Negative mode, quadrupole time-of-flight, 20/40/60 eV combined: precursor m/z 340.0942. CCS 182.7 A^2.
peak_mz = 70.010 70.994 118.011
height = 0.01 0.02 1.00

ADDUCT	[M-H]-
FORMULA	C15H17F2N3O2S
PRECURSOR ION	C15H16F2N3O2S-
FRAGMENTS	118.011 C4H2F2NO-
NAME	2-cyclopropyl-N-{2-[5-(difluoromethyl)-1,2-oxazol-3-yl]propan-2-yl}-4-methyl-1,3-thiazole-5-carboxamide
SMILES	Cc1nc(C2CC2)sc1C(=O)NC(C)(C)c1cc(C(F)F)on1
